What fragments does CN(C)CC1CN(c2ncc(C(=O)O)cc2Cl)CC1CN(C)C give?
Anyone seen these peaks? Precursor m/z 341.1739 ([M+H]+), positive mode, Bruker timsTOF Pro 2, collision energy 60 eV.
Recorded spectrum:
<pre>
199.028   100 "C8H8ClN2O2+"
153.022   23 "C7H6ClN2+"
155.984   20 "C6H3ClNO2+"
172.016   16
158.001   15 "C6H5ClNO2+"
185.012   11 "C7H6ClN2O2+"
111.995   10 "C5H3ClN+"
173.012   10 "C6H6ClN2O2+"
163.052   10
126.012   8
170.000   8 "C7H5ClNO2+"
110.097   7 "C7H12N+"
</pre>
Collision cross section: 187.1
